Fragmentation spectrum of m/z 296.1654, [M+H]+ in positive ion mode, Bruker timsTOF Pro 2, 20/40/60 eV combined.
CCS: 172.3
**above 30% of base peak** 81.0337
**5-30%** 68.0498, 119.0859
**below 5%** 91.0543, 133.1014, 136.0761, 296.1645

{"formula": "C19H21NO2", "smiles": "C#CCN(Cc1ccco1)C(=O)CCc1ccc(CC)cc1"}
